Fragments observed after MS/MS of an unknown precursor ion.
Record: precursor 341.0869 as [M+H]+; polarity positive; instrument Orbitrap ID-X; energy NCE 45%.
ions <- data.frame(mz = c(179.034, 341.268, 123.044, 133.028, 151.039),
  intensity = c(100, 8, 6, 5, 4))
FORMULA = C15H16O9
CLASS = Phenylpropanoids and polyketides / Coumarins and derivatives
SMILES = O=c1ccc2cc(O)c(OC3OC(CO)C(O)C(O)C3O)cc2o1
NAME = Cichoriin
